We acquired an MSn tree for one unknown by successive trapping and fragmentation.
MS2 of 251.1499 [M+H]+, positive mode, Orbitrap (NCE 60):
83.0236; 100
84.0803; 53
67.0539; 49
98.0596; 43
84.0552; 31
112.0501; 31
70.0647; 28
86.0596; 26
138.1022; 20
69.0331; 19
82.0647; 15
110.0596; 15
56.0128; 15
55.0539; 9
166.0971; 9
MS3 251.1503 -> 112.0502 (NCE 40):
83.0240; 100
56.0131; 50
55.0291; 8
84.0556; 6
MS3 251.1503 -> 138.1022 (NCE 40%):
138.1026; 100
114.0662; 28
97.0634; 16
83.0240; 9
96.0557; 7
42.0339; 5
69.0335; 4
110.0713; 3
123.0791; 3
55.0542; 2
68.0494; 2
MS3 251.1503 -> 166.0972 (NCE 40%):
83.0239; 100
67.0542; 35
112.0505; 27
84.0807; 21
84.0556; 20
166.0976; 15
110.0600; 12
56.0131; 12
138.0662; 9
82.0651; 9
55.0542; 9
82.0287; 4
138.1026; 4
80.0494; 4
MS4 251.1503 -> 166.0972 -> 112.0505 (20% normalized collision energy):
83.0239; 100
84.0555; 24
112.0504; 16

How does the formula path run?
C12H19N4O2+ -(C8H13NO)-> C4H6N3O+
C12H19N4O2+ -(C5H7NO2)-> C7H12N3+
C12H19N4O2+ -(C4H7NO)-> C8H12N3O+ -(C4H6)-> C4H6N3O+
State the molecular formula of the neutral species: C12H18N4O2. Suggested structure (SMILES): C1CCC(=O)N1C1CCCN(c2nnc(C)o2)C1.
